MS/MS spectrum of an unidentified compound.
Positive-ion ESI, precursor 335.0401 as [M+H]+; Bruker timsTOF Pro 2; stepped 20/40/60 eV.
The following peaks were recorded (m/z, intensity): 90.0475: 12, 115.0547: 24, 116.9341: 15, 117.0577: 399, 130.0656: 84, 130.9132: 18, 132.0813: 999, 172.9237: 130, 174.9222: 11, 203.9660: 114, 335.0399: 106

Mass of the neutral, [M+H]+ basis: 335.0401 - 1.0073 = 334.0328 Da
Allowing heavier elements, C15H15BrN2O2 fits at +3.4 ppm (RDBE 9).
Observed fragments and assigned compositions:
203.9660 C6H7BrNO2+, loss of C9H9N
172.9237 C5H2BrO2+, loss of C10H14N2
132.0813 C9H10N+, loss of C6H6BrNO2
130.0656 C9H8N+, loss of C6H8BrNO2
117.0577 C8H7N+, loss of C7H9BrNO2
Fragment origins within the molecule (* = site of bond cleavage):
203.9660 *N(C)C(=O)c1ccoc1Br
172.9237 *C(=O)c1ccoc1Br
132.0813 *C1CCCc2cccnc21
130.0656 *C1CCCc2cccnc21
The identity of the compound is CN(C(=O)c1ccoc1Br)C1CCCc2cccnc21, formula C15H15BrN2O2.
